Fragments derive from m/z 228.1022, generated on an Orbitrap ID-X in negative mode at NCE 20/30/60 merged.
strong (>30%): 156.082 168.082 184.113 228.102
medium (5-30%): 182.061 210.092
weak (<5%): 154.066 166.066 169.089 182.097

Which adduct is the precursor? [M-H]-. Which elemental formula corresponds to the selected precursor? C14H14NO2-. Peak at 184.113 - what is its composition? C13H14N-. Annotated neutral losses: CO2 (carbon dioxide) to 184.113; C2H4O2 (acetic acid) to 168.082. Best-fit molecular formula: C14H15NO2. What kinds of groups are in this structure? carboxylic acid; benzene ring; indole. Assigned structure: O=C(O)CC1CCCc2c1[nH]c1ccccc21.
